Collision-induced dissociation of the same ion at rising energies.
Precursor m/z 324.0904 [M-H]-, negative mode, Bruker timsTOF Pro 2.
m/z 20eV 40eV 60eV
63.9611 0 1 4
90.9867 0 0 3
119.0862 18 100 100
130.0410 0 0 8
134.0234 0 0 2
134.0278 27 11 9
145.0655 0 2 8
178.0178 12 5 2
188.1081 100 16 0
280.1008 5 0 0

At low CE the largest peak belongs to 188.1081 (C12H14NO-); by high CE, 119.0862 (C9H11-) is largest.
Annotate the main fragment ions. 188.1081 C12H14NO-, 178.0178 C5H8NO4S-, 134.0278 C4H8NO2S-, 119.0862 C9H11-
Best-fit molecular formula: C15H19NO5S
Resolved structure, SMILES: CCc1ccccc1CC(=O)N1CCS(=O)(=O)CC1C(=O)O
Exam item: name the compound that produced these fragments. 4-[2-(2-ethylphenyl)acetyl]-1,1-dioxo-1lambda6-thiomorpholine-3-carboxylic acid
